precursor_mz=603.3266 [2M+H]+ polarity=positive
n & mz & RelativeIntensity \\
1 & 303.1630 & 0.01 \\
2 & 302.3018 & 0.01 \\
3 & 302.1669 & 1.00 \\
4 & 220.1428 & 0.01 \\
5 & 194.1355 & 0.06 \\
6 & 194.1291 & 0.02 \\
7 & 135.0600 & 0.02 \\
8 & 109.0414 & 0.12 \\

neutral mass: 301.1590
formula: C17H20FN3O
smiles: c1(C)[nH]ncc1C(=O)N1CCC(Cc2ccc(F)cc2)CC1
name: 4-[(4-fluorophenyl)methyl]-1-(5-methyl-1H-pyrazole-4-carbonyl)piperidine
instrument: Bruker timsTOF Pro 2
collision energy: 20/40/60 eV combined
ccs: 252.2
